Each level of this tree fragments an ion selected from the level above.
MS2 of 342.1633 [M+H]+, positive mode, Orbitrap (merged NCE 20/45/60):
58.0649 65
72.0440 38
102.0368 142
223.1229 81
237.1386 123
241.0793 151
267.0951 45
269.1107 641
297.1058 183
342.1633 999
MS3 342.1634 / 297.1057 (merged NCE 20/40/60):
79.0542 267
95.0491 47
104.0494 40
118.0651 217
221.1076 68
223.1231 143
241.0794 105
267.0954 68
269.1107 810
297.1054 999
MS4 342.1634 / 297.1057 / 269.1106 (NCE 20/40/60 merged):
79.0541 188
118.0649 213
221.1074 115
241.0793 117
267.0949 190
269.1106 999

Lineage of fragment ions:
C19H24N3OS+, minus C2H7N gives C17H17N2OS+, minus CO gives C16H17N2S+
Question: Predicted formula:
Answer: C19H23N3OS
Question: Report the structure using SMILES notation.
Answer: Cc1cccc(-c2nc3c(c(SCC(=O)N(C)C)n2)CCCC3)c1
